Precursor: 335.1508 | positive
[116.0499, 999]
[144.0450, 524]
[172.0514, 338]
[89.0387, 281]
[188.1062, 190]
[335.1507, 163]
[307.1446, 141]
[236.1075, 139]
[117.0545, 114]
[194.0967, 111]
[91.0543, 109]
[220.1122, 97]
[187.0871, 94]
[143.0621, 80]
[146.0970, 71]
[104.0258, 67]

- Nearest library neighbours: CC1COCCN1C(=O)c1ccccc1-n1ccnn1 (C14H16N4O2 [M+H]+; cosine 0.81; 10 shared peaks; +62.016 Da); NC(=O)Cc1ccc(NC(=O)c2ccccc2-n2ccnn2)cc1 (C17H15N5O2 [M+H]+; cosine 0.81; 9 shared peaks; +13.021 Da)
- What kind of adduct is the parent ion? [M+H]+
- Determine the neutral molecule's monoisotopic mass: 334.1430
- Assigned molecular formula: C19H18N4O2
- functional_groups: amide; benzene ring; morpholine
- Output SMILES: O=C(c1ccccc1-n1ccnn1)N1CCOC(c2ccccc2)C1
- Instrument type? Bruker timsTOF Pro 2
- CE: 20/40/60 eV combined
- Collision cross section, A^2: 174.3
